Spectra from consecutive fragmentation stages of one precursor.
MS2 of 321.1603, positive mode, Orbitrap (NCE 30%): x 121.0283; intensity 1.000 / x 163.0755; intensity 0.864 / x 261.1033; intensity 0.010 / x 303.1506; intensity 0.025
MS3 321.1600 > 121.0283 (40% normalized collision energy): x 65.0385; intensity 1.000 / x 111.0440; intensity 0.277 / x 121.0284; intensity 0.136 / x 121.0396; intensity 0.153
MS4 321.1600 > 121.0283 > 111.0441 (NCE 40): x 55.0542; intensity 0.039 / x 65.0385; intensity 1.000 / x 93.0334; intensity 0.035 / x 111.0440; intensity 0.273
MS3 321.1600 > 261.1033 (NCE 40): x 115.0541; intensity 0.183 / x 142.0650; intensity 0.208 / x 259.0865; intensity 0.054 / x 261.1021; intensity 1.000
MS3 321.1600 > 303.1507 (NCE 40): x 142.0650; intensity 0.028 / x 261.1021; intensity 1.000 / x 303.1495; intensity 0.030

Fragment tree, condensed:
C20H21N2O2+ -(C13H16N2)-> C7H5O2+
C20H21N2O2+ -(C3H8O)-> C17H13N2O+
C20H21N2O2+ -(H2O)-> C20H19N2O+
Which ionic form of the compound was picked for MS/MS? [M+H]+
Provide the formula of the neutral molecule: C20H20N2O2
Elucidated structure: O(c1ccc(C(=O)Nc2cccc3ccc(C)nc23)cc1)C(C)C
